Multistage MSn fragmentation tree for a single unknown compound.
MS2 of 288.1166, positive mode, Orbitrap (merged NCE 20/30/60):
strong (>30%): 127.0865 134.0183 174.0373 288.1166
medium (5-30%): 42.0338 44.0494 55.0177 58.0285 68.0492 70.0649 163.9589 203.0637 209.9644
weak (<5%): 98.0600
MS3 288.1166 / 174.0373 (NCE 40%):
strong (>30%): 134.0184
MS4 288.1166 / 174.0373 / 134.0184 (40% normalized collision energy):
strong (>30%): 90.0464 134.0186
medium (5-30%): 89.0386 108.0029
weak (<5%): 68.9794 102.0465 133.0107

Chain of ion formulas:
C15H18N3OS+, minus C5H10N2O gives C10H8NS+, minus C2H2N gives C8H6S+
adduct: [M+H]+
formula: C15H17N3OS
smiles: CNC(=O)C1CN(Cc2nc(-c3ccccc3)cs2)C1
name: N-methyl-1-[(4-phenyl-1,3-thiazol-2-yl)methyl]azetidine-3-carboxamide
